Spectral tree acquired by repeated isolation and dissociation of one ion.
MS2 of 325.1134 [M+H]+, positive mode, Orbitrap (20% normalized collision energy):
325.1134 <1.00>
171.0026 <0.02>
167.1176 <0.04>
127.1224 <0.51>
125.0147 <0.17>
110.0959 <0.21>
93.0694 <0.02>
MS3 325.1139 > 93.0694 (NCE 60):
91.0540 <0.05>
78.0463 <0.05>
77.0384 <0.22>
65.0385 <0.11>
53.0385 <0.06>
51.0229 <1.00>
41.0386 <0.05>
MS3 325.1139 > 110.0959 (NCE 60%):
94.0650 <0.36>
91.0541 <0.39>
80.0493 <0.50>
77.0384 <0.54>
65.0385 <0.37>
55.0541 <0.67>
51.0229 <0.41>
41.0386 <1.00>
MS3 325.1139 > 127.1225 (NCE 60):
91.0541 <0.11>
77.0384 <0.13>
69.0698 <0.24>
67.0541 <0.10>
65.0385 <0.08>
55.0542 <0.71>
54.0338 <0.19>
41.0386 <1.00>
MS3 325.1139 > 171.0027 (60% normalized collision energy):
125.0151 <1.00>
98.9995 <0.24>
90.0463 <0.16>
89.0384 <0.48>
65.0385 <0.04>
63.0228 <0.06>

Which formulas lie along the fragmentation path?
C16H22ClN2OS+ -(C9H13ClN2OS)-> C7H9+
C16H22ClN2OS+ -(C9H10ClNOS)-> C7H12N+
C16H22ClN2OS+ -(C9H7ClOS)-> C7H15N2+
C16H22ClN2OS+ -(C8H14N2O)-> C8H8ClS+
Question: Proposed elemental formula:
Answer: C16H21ClN2OS
Question: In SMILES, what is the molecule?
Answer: O=C(CSCc1ccccc1Cl)NN=C1CCCCCC1
Question: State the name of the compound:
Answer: (2-Chloro-benzylsulfanyl)-acetic acid cycloheptylidene-hydrazide
